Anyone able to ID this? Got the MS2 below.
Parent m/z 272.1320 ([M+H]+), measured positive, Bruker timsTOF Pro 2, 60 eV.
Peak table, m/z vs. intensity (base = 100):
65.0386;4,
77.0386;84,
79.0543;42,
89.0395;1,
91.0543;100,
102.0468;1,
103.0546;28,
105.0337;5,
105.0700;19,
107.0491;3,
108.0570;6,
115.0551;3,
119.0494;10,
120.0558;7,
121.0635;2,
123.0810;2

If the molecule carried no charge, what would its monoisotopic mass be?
271.1242
Give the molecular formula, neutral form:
C13H21NO3S
Compute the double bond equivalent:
4
Substructure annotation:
methoxy, sulfonamide, benzene ring
Enter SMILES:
O=S(=O)(NCC(C)C)c1cc(C)c(C)cc1OC
